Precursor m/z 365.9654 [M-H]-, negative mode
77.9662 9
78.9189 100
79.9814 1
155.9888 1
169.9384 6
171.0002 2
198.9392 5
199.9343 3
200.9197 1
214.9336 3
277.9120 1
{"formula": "C11H14BrNO6S", "groups": "carboxylic acid, methoxy, sulfonamide, benzene ring, aryl bromide", "name": "3-(4-bromo-2,5-dimethoxybenzenesulfonamido)propanoic acid", "smiles": "COc1cc(S(=O)(=O)NCCC(=O)O)c(OC)cc1Br", "instrument": "Bruker timsTOF Pro 2", "collision_energy": "60 eV", "ccs": "168.5"}
